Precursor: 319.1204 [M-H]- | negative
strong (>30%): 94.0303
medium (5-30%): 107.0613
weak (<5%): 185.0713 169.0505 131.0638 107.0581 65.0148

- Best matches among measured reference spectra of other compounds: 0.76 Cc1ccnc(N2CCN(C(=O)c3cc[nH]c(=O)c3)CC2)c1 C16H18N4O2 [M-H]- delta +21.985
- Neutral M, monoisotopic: 320.1273
- Possible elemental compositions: C18H16N4O2 (+1.1 ppm), C14H21FO7 (+1.7 ppm), C17H21ClN2O2 (-4.6 ppm); 51 CHNOPSFCl formulas within 10 ppm
- Which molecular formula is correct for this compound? C18H16N4O2
- Top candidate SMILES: O=C(Nc1cccc(Oc2ccncc2)c1)c1cc(C2CC2)[nH]n1
- Identity: 5-cyclopropyl-N-[3-(pyridin-4-yloxy)phenyl]-1H-pyrazole-3-carboxamide
- Instrument: Bruker timsTOF Pro 2
- Collision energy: 60 eV
- CCS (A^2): 186.6
